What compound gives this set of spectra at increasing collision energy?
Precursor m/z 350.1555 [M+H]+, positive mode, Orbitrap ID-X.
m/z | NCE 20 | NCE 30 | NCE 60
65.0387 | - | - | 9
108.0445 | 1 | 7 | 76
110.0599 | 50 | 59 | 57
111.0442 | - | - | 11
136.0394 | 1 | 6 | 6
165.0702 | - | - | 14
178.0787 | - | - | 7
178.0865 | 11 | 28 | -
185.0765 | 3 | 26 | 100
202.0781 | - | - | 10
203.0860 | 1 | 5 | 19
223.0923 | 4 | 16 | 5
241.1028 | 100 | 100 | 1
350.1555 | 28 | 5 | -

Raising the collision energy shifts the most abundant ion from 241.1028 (C16H14FO+) to 185.0765 (C13H10F+).
fragments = 241.1028 C16H14FO+, 223.0923 C16H12F+, 203.0860 C16H11+, 185.0765 C13H10F+, 178.0865 C10H12NO2+, 165.0702 C13H9+, 110.0599 C6H8NO+, 108.0445 C6H6NO+
formula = C22H20FNO2
class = Biphenyls and derivatives
smiles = O=C(CCCc1ccc(-c2ccccc2F)cc1)Nc1ccc(O)cc1
name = CMPD1
